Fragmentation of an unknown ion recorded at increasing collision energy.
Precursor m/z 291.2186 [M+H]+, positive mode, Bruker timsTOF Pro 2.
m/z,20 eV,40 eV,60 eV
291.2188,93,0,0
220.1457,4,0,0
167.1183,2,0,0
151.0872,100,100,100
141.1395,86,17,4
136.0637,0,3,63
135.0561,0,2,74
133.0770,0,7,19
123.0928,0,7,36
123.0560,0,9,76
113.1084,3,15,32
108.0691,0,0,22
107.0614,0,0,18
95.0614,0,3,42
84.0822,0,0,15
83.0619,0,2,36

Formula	C16H26N4O
Smiles	Cc1n[nH]c(C(C)C)c1C(=O)N1CCC(N2CCCC2)C1
